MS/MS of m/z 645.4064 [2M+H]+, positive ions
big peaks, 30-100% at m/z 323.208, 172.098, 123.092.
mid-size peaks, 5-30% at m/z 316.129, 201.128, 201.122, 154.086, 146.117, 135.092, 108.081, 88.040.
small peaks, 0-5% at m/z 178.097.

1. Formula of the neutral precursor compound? C16H26N4O3
2. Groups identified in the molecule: alcohol; methoxy; urea; pyrrolidine; pyrazole
3. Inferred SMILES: COC1CN(C(=O)NCc2c(C3CC3)cnn2C)C(C)(CO)C1
4. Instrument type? Bruker timsTOF Pro 2
5. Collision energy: 20/40/60 eV combined
6. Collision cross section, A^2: 251.0
